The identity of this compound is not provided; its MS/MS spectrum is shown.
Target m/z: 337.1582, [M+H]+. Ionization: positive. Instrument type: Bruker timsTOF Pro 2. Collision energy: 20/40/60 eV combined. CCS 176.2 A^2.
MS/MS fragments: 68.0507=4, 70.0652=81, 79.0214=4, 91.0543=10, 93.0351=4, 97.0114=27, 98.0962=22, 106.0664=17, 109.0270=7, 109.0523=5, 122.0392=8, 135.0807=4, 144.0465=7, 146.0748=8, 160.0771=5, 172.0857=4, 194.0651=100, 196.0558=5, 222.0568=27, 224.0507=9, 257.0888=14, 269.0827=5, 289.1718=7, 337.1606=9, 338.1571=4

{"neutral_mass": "336.1508", "precursor_ion": "C17H25N2O3S+", "fragments": "194.0651 C10H12NOS+, 97.0114 C5H5S+, 70.0652 C4H8N+", "diagnostic_ions": "70.0652 = pyrrolinium (proline/pyrrolidine immonium)", "formula": "C17H24N2O3S", "rdbe": "7", "groups": "amide; alcohol; pyrrolidine; thiophene", "smiles": "O=C(NC1CCCCC1O)C1CCCN1C(=O)Cc1cccs1"}
